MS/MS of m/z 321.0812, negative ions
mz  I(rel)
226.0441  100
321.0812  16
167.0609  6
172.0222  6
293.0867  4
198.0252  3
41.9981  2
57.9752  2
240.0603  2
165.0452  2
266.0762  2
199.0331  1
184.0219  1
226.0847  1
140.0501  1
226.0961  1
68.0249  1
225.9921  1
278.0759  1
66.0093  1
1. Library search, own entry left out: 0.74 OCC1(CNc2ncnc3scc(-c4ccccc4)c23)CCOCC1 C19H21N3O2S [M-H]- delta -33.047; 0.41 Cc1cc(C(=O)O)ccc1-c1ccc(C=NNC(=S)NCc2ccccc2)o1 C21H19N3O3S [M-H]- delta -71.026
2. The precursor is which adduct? [M-H]-
3. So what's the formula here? C17H14N4OS
4. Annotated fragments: 293.0867 C16H13N4S-; 226.0441 C12H8N3S-
5. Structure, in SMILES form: Cc1ocnc1CNc1ncnc2sc(-c3ccccc3)cc12
6. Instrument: Orbitrap ID-X
7. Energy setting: NCE 20/30/60 merged
